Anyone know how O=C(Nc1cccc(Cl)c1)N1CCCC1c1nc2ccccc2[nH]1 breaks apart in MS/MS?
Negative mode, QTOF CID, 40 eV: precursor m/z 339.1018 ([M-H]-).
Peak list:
mz_values <- c(186.104, 117.046, 158.073)
intensity_values <- c(100, 20, 11)
ann <- c("C11H12N3-", "C7H5N2-", "C9H8N3-")
CCS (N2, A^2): 182.1
